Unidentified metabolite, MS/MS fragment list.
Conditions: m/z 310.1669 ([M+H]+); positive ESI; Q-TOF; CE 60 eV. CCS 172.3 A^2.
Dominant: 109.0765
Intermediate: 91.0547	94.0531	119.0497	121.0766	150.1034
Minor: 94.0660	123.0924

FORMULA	C17H19N5O
SMILES	Cc1ccc(-c2nnc(CN3CCc4c(ncn4C)C3)o2)cc1
